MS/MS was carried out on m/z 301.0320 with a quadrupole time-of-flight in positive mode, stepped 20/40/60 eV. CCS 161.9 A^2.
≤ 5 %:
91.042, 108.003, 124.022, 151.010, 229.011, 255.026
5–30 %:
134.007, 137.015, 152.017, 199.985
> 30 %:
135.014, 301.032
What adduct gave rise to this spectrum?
[M+H]+
Formula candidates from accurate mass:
C10H10FN4O2PS (+0.4 ppm), C6H13ClF3N2O4P (-2.1 ppm), C11H12N2O4S2 (+2.9 ppm), C9H14FO6PS (+4.8 ppm), C12H8F3N2O2P (-9.4 ppm); 71 CHNOPSFCl formulas within 10 ppm
What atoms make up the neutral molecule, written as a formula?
C11H12N2O4S2
Fragmentation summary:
255.026 C10H11N2O2S2+, 229.011 C8H9N2O2S2+, 199.985 C7H6NO2S2+, 135.014 C7H5NS+, 134.007 C7H4NS+
Neutral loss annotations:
CH2O2 (formic acid (or H2O + CO)) to 255.026
Any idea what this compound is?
2-{N-methylthieno[3,2-b]pyridine-6-sulfonamido}propanoic acid
Propose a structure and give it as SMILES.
CC(C(=O)O)N(C)S(=O)(=O)c1cnc2ccsc2c1
